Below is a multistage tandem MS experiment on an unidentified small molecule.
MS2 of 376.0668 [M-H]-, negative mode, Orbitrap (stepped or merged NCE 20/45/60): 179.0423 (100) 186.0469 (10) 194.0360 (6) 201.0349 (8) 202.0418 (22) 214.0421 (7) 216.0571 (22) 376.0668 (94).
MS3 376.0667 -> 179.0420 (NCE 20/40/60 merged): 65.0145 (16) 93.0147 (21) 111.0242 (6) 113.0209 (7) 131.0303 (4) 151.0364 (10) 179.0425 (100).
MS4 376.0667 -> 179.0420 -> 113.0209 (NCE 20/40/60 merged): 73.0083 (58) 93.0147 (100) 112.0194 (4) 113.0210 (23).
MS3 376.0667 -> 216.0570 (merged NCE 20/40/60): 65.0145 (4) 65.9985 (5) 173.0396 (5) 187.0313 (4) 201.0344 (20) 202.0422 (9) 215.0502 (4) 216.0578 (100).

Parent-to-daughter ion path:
C18H13ClF2N3O2- -(C9H8ClNO2)-> C9H5F2N2- -(C3H2N2)-> C6H3F2-
What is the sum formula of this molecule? C18H14ClF2N3O2. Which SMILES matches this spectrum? O=C(NCC(O)c1cccc(Cl)c1)c1cn[nH]c1-c1c(F)cccc1F.
